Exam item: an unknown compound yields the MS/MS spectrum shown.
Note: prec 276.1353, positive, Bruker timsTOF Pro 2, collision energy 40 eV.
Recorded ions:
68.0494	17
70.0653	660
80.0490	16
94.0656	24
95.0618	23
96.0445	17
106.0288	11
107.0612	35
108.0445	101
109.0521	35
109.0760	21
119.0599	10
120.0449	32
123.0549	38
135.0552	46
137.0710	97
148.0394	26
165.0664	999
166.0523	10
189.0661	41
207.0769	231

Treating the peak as [M+H]+ leaves a neutral of 276.1353 - 1.0073 = 275.1280 Da.
10 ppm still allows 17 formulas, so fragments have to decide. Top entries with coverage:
C14H17N3O3 +3.8 ppm, 97%
C9H18ClN7O +6.9 ppm, 85%
C8H18N7O2P +7.5 ppm, 90%
Final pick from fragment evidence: C14H17N3O3, at +3.8 ppm, RDBE 8.
Consistent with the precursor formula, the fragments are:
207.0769 C10H11N2O3+, loss of C4H7N
189.0661 C10H9N2O2+, loss of C4H9NO
165.0664 C8H9N2O2+, loss of C6H9NO
137.0710 C7H9N2O+, loss of C7H9NO2
135.0552 C7H7N2O+, loss of C7H11NO2
108.0445 C6H6NO+, loss of C8H12N2O2
70.0653 C4H8N+, loss of C10H10N2O3; pyrrolinium (proline/pyrrolidine immonium)
Annotation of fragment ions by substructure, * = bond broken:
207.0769 *CC(=O)Nc1ccc2c(c1)OCC(=O)N2
165.0664 *Nc1ccc2c(c1)OCC(=O)N2
70.0653 *C1CCCN1
Note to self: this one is O=C(CC1CCCN1)Nc1ccc2c(c1)OCC(=O)N2, C14H17N3O3.
Mirror-image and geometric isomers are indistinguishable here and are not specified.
